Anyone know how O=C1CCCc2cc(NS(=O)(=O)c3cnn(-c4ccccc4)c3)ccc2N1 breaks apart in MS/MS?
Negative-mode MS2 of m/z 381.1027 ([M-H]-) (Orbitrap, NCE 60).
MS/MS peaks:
strong (>30%): 141.046 [C9H5N2-] 143.061 [C9H7N2-]
medium (5-30%): 50.003 [C3N-] 92.050 [C6H6N-]
weak (<5%): 116.051 [C8H6N-] 160.077 [C10H10NO-] 174.080 [C10H10N2O-] 290.130
